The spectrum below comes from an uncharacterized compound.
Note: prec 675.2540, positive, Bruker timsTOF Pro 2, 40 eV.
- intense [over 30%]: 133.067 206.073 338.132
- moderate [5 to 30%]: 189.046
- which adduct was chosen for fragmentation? [2M+H]+
- Provide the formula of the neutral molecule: C19H16FN3O2
- Structural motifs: amide, phenol, benzene ring, pyrazole, aryl fluoride
- Molecular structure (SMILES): O=C(NC1CCc2ccc(O)cc21)c1c[nH]nc1-c1ccccc1F
